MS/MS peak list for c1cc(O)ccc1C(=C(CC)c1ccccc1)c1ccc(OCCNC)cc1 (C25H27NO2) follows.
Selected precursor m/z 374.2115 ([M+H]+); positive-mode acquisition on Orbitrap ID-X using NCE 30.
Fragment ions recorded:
m/z: 58.0650 129.0697 145.0647 152.1069 223.1121
relative abundance: 1.00 0.04 0.03 0.05 0.06
annotation: [C3H8N+] [C10H9+] [C10H9O+] [C9H14NO+] [C16H15O+]
